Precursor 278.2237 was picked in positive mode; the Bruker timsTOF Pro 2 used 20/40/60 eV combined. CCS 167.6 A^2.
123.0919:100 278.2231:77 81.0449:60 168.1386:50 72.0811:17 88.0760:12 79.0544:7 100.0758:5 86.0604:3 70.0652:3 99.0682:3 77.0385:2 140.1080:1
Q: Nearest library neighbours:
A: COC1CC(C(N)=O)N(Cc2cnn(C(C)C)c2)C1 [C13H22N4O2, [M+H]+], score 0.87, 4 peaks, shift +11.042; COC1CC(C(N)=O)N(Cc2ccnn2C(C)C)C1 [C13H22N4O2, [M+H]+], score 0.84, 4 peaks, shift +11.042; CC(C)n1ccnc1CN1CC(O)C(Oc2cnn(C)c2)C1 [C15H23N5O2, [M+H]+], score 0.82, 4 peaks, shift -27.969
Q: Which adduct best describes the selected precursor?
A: [M+H]+
Q: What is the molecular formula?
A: C16H27N3O
Q: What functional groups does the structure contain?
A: tertiary amine, imidazole
Q: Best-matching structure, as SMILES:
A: CC(C)n1ccnc1CN1CCOCC(C2CCC2)C1
